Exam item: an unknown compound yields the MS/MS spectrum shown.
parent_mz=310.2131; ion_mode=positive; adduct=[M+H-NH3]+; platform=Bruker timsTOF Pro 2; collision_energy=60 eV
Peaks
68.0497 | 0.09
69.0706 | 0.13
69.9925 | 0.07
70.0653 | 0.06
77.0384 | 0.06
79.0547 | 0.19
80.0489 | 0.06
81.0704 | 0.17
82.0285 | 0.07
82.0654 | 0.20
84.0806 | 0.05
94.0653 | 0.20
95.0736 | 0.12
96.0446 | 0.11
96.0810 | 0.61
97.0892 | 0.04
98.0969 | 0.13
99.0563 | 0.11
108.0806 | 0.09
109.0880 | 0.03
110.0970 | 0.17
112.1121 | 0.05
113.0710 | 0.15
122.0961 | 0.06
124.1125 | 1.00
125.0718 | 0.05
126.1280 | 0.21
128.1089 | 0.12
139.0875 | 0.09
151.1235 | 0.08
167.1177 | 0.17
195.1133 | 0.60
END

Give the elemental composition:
C16H30N4O3
Inferred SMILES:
C1CN(C(C)C(=O)NC(N)=O)CCC1CN1CC(C)OC(C)C1
What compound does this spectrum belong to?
(2-{4-[(2,6-dimethylmorpholin-4-yl)methyl]piperidin-1-yl}propanoyl)urea
